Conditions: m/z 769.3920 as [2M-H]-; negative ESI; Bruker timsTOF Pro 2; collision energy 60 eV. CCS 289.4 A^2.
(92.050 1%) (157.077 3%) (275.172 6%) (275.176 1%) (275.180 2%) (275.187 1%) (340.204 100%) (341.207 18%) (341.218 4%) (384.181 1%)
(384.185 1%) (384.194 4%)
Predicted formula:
C21H27N3O4
In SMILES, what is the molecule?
COCCC1(CNC(=O)c2ccc(-n3ncc(C(=O)O)c3C)cc2)CCCC1
Name:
1-[4-({[1-(2-methoxyethyl)cyclopentyl]methyl}carbamoyl)phenyl]-5-methyl-1H-pyrazole-4-carboxylic acid
